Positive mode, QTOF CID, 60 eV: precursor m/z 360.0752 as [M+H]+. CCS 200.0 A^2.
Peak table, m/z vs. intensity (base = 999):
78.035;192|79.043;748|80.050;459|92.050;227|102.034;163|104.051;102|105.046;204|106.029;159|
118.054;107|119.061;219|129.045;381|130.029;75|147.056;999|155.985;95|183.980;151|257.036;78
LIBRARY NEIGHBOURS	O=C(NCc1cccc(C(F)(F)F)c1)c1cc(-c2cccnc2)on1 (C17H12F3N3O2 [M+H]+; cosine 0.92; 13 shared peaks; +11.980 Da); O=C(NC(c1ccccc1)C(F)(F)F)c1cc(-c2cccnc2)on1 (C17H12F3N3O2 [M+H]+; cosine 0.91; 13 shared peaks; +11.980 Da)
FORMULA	C17H14ClN3O4
FRAGMENTS	147.056 C8H7N2O+, 80.050 C5H6N+, 79.043 C5H5N+
SMILES	C(=O)(Nc1cc(OC)c(Cl)cc1OC)c1cc(-c2cccnc2)on1
